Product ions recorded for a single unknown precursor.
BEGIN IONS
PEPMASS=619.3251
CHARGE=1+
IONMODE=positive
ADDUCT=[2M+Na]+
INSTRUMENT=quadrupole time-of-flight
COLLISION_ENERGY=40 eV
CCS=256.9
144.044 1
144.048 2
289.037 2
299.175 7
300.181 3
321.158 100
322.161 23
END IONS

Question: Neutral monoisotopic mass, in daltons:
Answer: 298.1681
Question: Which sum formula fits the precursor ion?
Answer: C36H44N4NaO4+
Question: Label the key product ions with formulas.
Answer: 321.158 C18H22N2NaO2+
Question: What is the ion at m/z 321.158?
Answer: C18H22N2NaO2+
Question: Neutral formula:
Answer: C18H22N2O2
Question: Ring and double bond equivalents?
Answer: 9
Question: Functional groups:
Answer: amide, pyridine
Question: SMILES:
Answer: C(=O)(NCC1CCOC2(CCC2)C1)c1cc2ccccn2c1
